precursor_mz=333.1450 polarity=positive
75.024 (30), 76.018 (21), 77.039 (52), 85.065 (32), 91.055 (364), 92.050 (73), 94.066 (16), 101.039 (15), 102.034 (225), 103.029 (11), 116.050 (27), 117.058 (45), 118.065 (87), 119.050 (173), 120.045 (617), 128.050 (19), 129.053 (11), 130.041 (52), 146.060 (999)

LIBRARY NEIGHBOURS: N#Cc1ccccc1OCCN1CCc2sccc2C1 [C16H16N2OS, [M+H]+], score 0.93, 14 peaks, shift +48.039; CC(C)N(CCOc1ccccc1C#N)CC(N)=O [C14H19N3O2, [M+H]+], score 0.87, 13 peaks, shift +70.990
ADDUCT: [M+H]+
NEUTRAL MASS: 332.1372
FORMULA: C17H20N2O5
FRAGMENTS: 146.060 C9H8NO+; 120.045 C7H6NO+; 91.055 C7H7+
DIAGNOSTIC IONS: 77.039 = phenyl
SMILES: O=C(C(C)Oc1ccccc1C#N)N(CC(=O)O)C1CCOCC1
NAME: 2-[2-(2-cyanophenoxy)-N-(oxan-4-yl)propanamido]acetic acid
INSTRUMENT: Bruker timsTOF Pro 2
COLLISION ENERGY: 60 eV
CCS: 173.0
